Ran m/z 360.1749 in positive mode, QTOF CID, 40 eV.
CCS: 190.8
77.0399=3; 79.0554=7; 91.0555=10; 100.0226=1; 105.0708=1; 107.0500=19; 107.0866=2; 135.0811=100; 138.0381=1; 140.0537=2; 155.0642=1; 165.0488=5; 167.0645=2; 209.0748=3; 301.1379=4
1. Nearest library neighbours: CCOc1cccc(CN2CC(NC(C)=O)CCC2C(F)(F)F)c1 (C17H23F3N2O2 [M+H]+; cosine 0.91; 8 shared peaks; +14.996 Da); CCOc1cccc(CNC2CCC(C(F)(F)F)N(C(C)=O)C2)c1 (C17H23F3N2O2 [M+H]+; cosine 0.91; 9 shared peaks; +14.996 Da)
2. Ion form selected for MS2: [M+H]+
3. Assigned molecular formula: C19H25N3O2S
4. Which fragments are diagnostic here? 91.0555 = benzyl/tropylium, 77.0399 = phenyl
5. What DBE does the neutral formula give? 9
6. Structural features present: amide; tertiary amine; benzene ring; pyrrolidine; thiazole
7. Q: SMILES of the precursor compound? CCOc1cccc(CN2CCC(NC(C)=O)(c3nc(C)cs3)C2)c1
